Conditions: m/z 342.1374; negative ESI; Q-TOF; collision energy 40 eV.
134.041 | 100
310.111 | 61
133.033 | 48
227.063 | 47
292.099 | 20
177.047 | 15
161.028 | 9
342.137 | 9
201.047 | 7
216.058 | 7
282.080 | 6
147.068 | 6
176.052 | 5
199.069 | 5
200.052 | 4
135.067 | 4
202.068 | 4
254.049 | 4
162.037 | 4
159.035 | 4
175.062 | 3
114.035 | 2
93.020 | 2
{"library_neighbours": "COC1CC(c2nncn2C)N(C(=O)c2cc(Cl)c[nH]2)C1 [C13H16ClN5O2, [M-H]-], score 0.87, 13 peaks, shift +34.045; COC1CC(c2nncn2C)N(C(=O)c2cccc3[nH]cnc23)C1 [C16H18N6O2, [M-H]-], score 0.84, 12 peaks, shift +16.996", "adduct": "[M-H]-", "neutral_mass": "343.1445", "candidate_formulas": "C17H18FN5O2 (+0.7 ppm), C10H23F2N7S2 (+6.5 ppm), C9H23ClFN9S (-6.7 ppm); 48 CHNOPSFCl formulas within 10 ppm", "formula": "C17H18FN5O2", "fragments": "310.111 C16H13FN5O-, 134.041 C8H5FN-, 133.033 C8H4FN-", "smiles": "COC1CC(c2nncn2C)N(C(=O)c2cc3c(F)cccc3[nH]2)C1"}
